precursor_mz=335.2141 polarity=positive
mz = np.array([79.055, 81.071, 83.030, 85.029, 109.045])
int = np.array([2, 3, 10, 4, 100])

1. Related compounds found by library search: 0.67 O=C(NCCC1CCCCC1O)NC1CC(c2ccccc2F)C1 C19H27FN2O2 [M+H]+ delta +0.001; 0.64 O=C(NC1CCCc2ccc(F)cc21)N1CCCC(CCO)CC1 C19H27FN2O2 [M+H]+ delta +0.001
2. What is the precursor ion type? [M+H]+
3. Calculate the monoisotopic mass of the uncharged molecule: 334.2057
4. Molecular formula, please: C19H27FN2O2
5. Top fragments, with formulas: 109.045 C7H6F+, 85.029 C4H5O2+
6. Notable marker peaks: 109.045 = fluorobenzyl
7. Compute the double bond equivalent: 7
8. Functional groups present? amide, tertiary amine, benzene ring, piperidine, aryl fluoride
9. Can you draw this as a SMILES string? O=C(CCC1CCCO1)NC1CCN(Cc2ccc(F)cc2)CC1
10. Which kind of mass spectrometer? Bruker timsTOF Pro 2
11. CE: 60 eV
12. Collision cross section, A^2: 180.6
